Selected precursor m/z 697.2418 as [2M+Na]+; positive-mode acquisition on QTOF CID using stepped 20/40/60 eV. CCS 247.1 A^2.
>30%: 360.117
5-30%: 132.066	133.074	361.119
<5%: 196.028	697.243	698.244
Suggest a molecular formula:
C16H20FN3O2S
SMILES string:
Fc1ccc(C)c2c1CCCN2S(=O)(=O)c1cn(C(C)C)cn1
